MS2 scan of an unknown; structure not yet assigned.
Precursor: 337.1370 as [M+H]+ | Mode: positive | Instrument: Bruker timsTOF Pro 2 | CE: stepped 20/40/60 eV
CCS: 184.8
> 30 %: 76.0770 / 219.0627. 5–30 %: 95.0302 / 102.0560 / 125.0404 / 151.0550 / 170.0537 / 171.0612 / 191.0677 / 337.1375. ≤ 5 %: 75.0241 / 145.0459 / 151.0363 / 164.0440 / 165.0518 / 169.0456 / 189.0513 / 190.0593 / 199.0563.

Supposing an [M+H]+ ion, M works out to 337.1370 - 1.0073 = 336.1297 Da.
Elemental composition C17H18F2N2O3 (+3.5 ppm, RDBE 9), picked from 63 formulas within 10 ppm.
Explained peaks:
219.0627 C13H9F2O+, loss of C4H10N2O2
191.0677 C12H9F2+, loss of C5H10N2O3
190.0593 C12H8F2+, loss of C5H11N2O3
189.0513 C12H7F2+, loss of C5H12N2O3
102.0560 C4H8NO2+, loss of C13H11F2NO
76.0770 C3H10NO+, loss of C14H9F2NO2
Pieces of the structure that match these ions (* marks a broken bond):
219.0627 *Cc1ccc(Oc2ccccc2F)c(F)c1
102.0560 *C(=O)N(C)CCO
76.0770 *N(C)CCO
Solution: 1-{[3-fluoro-4-(2-fluorophenoxy)phenyl]methyl}-3-(2-hydroxyethyl)-3-methylurea (C17H18F2N2O3), SMILES CN(CCO)C(=O)NCc1ccc(Oc2ccccc2F)c(F)c1.
